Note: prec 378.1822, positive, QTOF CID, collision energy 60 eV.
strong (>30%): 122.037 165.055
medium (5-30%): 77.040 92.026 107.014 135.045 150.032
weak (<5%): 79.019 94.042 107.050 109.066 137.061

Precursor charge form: [M+H]+. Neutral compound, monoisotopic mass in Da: 377.1739. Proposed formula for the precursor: C22H24N3O3+. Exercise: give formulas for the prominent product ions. 165.055 C9H9O3+, 150.032 C11H4N+, 135.045 C8H7O2+, 107.050 C7H7O+, 77.040 C6H5+. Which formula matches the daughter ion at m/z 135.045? C8H7O2+. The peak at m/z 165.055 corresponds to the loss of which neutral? C13H15N3. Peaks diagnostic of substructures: 135.045 = methylenedioxybenzyl or methoxybenzoyl, 77.040 = phenyl. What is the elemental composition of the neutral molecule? C22H23N3O3. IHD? 13. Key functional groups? amide; methoxy; benzene ring; pyrazole. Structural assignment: COc1ccc(C(=O)Nc2c(C)c(C3CC3)nn2-c2ccccc2)c(OC)c1.
